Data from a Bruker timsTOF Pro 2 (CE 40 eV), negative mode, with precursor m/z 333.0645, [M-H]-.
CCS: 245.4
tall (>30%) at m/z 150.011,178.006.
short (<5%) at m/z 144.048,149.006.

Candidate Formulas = C16H15ClN2O4 (-0.8 ppm), C9H12ClFN8O3 (+3.8 ppm), C9H20ClFN4O2S2 (+5.2 ppm), C11H21Cl2FN2O2S (+9.9 ppm); 100 CHNOPSFCl formulas within 10 ppm
Formula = C16H15ClN2O4
Groups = carboxylic acid, amide, benzene ring, pyrrolidine, aryl chloride
Smiles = CC1(C(=O)O)CCN(C(=O)c2ncoc2-c2ccccc2Cl)C1
